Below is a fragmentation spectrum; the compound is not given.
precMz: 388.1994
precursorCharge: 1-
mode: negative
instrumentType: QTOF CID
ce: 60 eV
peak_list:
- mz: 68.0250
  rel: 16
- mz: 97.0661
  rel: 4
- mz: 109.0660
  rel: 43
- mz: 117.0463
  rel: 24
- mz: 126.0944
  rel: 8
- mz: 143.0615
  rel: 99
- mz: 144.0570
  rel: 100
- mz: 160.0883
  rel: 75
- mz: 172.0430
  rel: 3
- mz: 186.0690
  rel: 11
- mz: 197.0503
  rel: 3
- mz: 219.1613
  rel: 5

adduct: [M+HCOO]-
formula: C18H25N5O2
smiles: CC(NC(=O)NC1CCCCC1CO)c1cccc(-n2cncn2)c1
